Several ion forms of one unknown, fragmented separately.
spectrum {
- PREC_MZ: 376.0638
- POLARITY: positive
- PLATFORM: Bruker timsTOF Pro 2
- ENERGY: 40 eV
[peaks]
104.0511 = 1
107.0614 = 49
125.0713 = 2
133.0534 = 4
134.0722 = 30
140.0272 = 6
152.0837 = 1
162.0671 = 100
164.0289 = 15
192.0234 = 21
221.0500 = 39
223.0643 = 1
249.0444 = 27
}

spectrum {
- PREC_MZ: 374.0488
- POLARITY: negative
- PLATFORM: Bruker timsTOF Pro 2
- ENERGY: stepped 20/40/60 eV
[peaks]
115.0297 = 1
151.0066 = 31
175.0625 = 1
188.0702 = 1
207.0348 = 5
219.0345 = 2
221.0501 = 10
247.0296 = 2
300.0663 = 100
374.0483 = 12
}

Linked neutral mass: 375.0565 from 376.0638 as [M+H]+, 375.0561 from 374.0488 as [M-H]-
Write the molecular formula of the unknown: C16H14ClN5O2S. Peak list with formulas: from the [M+H]+ precursor, 249.0444 C10H9N4O2S+; 221.0500 C9H9N4OS+; 192.0234 C8H6N3OS+. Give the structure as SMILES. Cc1nc2nc(SCC(=O)Nc3ccc(Cl)cc3)[nH]c(=O)c2nc1C.
